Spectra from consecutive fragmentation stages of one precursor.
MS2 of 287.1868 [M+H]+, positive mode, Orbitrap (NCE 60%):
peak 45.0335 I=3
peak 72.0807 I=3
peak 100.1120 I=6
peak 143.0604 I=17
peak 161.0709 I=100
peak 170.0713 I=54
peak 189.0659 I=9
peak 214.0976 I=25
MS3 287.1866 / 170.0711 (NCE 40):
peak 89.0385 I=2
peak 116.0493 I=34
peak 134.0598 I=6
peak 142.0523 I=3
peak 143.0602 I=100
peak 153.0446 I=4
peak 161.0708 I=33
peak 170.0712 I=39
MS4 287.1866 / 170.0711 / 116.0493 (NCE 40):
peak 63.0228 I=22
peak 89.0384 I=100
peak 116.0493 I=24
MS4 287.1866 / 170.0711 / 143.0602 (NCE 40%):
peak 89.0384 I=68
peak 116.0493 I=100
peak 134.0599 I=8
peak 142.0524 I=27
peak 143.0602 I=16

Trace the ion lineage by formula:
C16H23N4O+, minus C6H15NO gives C10H8N3+, minus C2H2N2 gives C8H6N+
C16H23N4O+, minus C6H15NO gives C10H8N3+, minus CHN gives C9H7N2+
Formula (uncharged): C16H22N4O. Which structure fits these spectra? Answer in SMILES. CCN(CC)CCNC(=O)c1ccc2cc(N)ccc2n1.
